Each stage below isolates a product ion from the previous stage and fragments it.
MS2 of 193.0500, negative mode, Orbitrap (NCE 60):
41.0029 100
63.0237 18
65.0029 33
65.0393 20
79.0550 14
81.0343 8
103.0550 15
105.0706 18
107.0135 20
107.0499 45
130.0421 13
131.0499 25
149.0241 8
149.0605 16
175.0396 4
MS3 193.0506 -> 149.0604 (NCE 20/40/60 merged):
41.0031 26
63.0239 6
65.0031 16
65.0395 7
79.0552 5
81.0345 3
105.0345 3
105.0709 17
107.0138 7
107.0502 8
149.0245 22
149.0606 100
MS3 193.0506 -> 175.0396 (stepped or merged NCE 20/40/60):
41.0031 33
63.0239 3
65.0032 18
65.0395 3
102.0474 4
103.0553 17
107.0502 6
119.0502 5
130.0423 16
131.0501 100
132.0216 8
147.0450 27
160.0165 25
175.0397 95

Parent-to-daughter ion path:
C10H9O4- -(CO2)-> C9H9O2-
C10H9O4- -(H2O)-> C10H7O3-
Which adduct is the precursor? [M-H]-. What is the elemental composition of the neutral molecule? C10H10O4. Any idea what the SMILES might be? CC1Cc2cc(O)cc(O)c2C(=O)O1. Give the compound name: 6-Hydroxymellein.
